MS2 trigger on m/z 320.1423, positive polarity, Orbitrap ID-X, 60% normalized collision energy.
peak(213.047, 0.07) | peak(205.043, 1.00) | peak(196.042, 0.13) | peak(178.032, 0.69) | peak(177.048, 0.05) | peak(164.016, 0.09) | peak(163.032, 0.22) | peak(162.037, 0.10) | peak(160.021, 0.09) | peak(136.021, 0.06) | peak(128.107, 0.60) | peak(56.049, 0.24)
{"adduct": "[M+H]+", "candidate_formulas": "C16H21N3O2S (-1.3 ppm), C10H20F3N3O5 (-1.5 ppm), C17H22NO3P (+4.1 ppm), C8H20ClF2N7O2 (+4.8 ppm); 23 CHNOPSFCl formulas within 5 ppm", "formula": "C16H21N3O2S", "smiles": "CC1OCCN(Cc2nc3sc4c(c3c(=O)[nH]2)CCC4)C1C"}
